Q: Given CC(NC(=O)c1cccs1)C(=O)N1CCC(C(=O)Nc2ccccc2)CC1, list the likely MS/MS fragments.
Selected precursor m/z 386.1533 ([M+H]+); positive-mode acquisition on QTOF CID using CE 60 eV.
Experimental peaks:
+++, > 30 %: 110.9892	137.0830 | ++, 5–30 %: 206.0552 | +, ≤ 5 %: 177.1185	197.0293	345.1372
